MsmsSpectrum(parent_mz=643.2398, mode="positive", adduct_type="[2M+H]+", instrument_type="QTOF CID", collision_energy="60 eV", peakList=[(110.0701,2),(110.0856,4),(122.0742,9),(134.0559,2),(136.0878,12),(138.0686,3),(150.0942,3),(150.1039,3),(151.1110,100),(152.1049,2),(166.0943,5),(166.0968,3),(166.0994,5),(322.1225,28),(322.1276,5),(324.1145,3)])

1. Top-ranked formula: C15H19N3O3S
2. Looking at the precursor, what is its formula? C30H39N6O6S2+
3. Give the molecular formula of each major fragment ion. 136.0878 C7H10N3+
4. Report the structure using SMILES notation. COc1cccc(S(=O)(=O)Cc2nnc(C3CCC3)n2C)c1
